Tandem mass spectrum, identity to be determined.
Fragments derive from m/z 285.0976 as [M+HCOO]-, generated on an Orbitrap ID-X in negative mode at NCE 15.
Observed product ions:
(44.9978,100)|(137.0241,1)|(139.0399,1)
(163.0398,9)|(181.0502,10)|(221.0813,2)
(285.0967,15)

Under [M+HCOO]-, neutral M equals 285.0976 - 44.9982 = 240.0994 Da.
Only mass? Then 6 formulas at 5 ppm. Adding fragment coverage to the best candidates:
C12H16O5 -1.6 ppm, 100%
C7H17ClN4O3 +2.0 ppm, 98%
C6H17N4O4P +2.7 ppm, 98%
Tied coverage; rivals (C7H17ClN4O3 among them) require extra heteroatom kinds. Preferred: C12H16O5, -1.6 ppm, RDBE 5.
Can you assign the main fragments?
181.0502 C9H9O4-, loss of C4H8O3
163.0398 C9H7O3-, loss of C4H10O4
Candidate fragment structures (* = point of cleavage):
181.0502 *C1OC1C1=CC(=O)C2(C)OC2C1O
163.0398 *C1OC1C1=CC(=O)C2(C)OC2C1*
Identify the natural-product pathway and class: Terpenoids / Meroterpenoids / Miscellaneous meroterpenoids
Reported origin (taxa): Acremonium byssoides
It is Acremine I, C12H16O5; SMILES string CC(C)(O)C1OC1C1=CC(=O)C2(C)OC2C1O.
